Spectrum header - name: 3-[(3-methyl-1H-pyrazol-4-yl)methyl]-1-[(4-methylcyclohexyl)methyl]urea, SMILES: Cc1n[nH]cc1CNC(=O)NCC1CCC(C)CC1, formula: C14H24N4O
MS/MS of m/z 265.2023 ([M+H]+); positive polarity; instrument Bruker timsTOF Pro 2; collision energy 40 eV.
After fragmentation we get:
95.061:100 138.067:31 83.061:22 171.150:3
